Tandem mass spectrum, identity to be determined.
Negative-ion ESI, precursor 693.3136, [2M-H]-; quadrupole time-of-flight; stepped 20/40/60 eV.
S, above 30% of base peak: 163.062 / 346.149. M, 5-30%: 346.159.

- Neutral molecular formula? C16H21N5O4
- Identify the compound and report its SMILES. O=C(NCc1nc(-c2ccco2)n[nH]1)NC1CC(O)C12CCOCC2
